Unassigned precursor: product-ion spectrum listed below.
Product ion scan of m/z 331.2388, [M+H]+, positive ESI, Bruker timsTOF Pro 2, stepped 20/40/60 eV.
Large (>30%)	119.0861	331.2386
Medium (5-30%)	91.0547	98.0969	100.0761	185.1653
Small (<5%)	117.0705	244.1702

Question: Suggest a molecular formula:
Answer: C20H30N2O2
Question: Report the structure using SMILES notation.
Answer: Cc1ccc(C)c(CC(=O)N2CCCC(CN3CCOCC3)C2)c1
